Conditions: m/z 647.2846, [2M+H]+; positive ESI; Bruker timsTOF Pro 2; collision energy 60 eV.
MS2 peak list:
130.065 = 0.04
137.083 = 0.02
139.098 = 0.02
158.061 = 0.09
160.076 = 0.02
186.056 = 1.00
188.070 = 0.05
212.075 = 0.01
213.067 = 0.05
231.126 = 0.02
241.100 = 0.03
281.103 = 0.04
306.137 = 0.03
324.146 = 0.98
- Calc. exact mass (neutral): 323.1382
- Provide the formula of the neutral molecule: C17H17N5O2
- Formula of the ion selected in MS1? C34H35N10O4+
- Determine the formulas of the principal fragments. 324.146 C17H18N5O2+, 281.103 C15H13N4O2+, 213.067 C12H9N2O2+, 188.070 C11H10NO2+, 186.056 C11H8NO2+, 158.061 C10H8NO+, 130.065 C9H8N+
- What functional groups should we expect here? amide, pyridine, furan
- Resolved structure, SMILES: Cc1nc(-c2ccco2)ccc1C(=O)N1CCn2c(C)nnc2C1
